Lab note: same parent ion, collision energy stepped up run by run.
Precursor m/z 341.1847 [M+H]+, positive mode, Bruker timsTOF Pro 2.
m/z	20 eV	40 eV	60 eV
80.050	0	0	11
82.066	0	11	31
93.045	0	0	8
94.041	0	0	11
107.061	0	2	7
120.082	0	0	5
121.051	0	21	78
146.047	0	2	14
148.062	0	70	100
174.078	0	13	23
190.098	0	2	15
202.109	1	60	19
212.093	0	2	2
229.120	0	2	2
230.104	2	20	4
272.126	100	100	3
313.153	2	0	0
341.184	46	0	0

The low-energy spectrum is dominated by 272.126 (C12H14N7O+), the high-energy spectrum by 148.062 (C6H6N5+).
- What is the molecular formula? C16H20N8O
- Please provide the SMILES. NC1(c2noc(C3CCN(c4ccc5nncn5n4)CC3)n2)CCC1
